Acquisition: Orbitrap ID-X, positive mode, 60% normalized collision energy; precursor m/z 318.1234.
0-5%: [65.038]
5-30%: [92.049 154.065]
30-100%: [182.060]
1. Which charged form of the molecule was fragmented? [M+H]+
2. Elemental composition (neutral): C19H15N3O2
3. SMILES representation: O=C(CN1C(=O)c2cccc3cccc1c23)NCc1cccnc1
